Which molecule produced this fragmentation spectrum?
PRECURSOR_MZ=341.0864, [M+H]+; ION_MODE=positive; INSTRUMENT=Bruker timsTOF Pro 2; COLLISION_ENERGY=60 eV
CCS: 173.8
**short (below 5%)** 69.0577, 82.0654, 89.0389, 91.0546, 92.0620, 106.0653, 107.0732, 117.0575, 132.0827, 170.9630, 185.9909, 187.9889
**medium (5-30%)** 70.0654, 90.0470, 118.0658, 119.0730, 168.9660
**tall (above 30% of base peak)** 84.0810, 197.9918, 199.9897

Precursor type [M+H]+; M(neutral) = 341.0864 - 1.0073 = 340.0791 Da.
Allowing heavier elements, C15H21BrN2O2 fits at +1.4 ppm (RDBE 6).
Taking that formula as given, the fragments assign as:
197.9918 C8H9BrN+, loss of C7H13NO2
168.9660 C7H6Br+, loss of C8H16N2O2
119.0730 C8H9N+, loss of C7H13BrNO2
118.0658 C8H8N+, loss of C7H14BrNO2
90.0470 C7H6+, loss of C8H16BrN2O2
84.0810 C5H10N+, loss of C10H12BrNO2
70.0654 C4H8N+, loss of C11H14BrNO2
Fragmentation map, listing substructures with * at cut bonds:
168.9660 *c1ccc(Br)cc1C
90.0470 *c1ccc(*)c(C)c1
The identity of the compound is Cc1cc(Br)ccc1NC(=O)CN(CCCO)C1CC1, formula C15H21BrN2O2.
